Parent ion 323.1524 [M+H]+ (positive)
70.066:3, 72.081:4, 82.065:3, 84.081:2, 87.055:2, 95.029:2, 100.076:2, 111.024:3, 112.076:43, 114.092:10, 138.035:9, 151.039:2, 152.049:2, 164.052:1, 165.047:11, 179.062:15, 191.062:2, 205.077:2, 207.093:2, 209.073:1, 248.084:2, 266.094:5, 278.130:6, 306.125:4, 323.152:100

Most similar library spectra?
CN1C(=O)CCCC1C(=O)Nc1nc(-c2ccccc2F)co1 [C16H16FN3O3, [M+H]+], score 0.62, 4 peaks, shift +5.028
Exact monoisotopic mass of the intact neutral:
322.1441
Possible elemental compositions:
C7H21ClF2N8O2 (+2.2 ppm), C15H19FN4O3 (+3.1 ppm), C13H27N2O3PS (-8.9 ppm); 38 CHNOPSFCl formulas within 10 ppm
From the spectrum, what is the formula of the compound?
C15H19FN4O3
Can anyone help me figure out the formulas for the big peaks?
179.062 C9H8FN2O+; 165.047 C8H6FN2O+; 138.035 C7H5FNO+; 114.092 C6H12NO+; 112.076 C6H10NO+
The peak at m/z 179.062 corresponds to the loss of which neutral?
C6H12N2O2
Which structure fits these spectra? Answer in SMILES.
CN1CCOC(CN(CC(N)=O)c2nc3cc(F)ccc3o2)C1
Instrument:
Bruker timsTOF Pro 2
Which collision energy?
20/40/60 eV combined
CCS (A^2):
169.9
